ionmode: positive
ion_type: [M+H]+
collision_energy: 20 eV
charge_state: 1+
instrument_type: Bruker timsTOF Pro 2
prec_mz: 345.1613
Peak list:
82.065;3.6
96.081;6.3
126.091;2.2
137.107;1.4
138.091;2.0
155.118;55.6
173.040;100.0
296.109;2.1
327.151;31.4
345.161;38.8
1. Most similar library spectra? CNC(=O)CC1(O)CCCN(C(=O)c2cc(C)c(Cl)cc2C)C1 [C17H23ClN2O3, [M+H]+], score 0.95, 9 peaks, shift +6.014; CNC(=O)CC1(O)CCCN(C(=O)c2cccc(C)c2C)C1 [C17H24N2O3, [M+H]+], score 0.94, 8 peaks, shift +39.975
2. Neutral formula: C19H21FN2O3
3. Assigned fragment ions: 327.151 C19H20FN2O2+, 173.040 C11H6FO+, 155.118 C8H15N2O+
4. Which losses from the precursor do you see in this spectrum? H2O (water) to 327.151
5. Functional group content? amide; alcohol; benzene ring; piperidine; aryl fluoride
6. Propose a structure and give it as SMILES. c1cccc2c(F)ccc(C(=O)N3CCCC(O)(CC(=O)NC)C3)c12
7. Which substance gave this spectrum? 2-[1-(4-fluoronaphthalene-1-carbonyl)-3-hydroxypiperidin-3-yl]-N-methylacetamide
